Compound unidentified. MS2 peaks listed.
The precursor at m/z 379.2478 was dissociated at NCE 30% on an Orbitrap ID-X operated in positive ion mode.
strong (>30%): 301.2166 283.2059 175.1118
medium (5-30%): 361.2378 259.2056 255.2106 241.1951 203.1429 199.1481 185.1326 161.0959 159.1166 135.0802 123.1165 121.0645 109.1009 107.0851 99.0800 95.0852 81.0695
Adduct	[M+H]+
Neutral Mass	378.2406
Precursor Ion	C22H35O5+
Fragments	301.2166 C20H29O2+, 283.2059 C20H27O+, 175.1118 C12H15O+
Formula	C22H34O5
Rdbe	6
Class	Prenol lipids / Diterpenoids
Groups	carboxylic acid; ester; ketone
Smiles	CC(=O)OCC1=CC(=O)CC2C1(C)CCC(C)C2(C)CCC(C)CC(=O)O
